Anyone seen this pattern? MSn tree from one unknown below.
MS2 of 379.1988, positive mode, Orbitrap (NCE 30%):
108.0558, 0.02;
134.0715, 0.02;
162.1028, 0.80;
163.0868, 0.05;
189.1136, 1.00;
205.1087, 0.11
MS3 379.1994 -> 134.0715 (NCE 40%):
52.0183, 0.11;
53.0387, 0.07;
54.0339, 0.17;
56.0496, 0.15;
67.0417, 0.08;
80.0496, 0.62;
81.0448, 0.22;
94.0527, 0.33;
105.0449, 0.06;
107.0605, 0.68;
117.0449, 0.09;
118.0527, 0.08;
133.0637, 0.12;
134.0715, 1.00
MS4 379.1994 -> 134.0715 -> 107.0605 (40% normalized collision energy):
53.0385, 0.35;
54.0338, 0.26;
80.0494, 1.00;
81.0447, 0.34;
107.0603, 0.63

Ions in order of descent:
C19H23N8O+ -(C12H15N5O)-> C7H8N3+ -(CHN)-> C6H7N2+
adduct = [M+H]+
formula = C19H22N8O
name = 2-[5-(4-methylphenyl)-2H-1,2,3,4-tetrazol-2-yl]-N-[1-(pyridazin-3-yl)piperidin-3-yl]acetamide
smiles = Cc1ccc(-c2nnn(CC(=O)NC3CCCN(c4cccnn4)C3)n2)cc1
